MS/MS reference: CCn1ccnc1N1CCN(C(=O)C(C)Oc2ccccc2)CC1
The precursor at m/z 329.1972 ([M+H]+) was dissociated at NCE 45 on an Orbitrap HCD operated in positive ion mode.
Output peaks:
68.0365 4 C3H4N2+
83.0474 2 C3H5N3+
93.0695 5 C7H9+
96.0678 7 C5H8N2+
96.0803 3 C6H10N+
111.0787 3 C5H9N3+
112.0865 7 C5H10N3+
121.0644 22 C8H9O+
122.0709 9 C6H8N3+
124.0865 100 C6H10N3+
136.0868 2 C7H10N3+
137.0945 13 C7H11N3+
138.1023 12 C7H12N3+
179.1289 2 C9H15N4+
181.1447 53 C9H17N4+
235.1558 5 C12H19N4O+
329.1978 3 C18H25N4O2+
